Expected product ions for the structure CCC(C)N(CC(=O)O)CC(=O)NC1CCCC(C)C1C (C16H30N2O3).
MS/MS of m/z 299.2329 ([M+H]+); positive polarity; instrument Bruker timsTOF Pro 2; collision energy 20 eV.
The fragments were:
299.2332 100
253.2285 16
243.1708 87
197.1658 34
144.1024 41
133.0614 12
128.1440 8
111.1173 3
88.0398 9
87.0556 3
Collision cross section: 179.7
